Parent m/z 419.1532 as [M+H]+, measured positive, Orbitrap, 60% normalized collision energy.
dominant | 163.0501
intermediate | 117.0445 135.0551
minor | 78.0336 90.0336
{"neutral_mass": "418.1463", "fragments": "117.0445 C7H5N2+", "formula": "C23H22N4O2S", "rdbe": "15", "groups": "amide; methoxy; benzene ring; pyridine; piperidine; imidazole; thiazole", "smiles": "COc1ccccc1-c1csc(C2CCN(C(=O)c3cn4ccccc4n3)CC2)n1"}
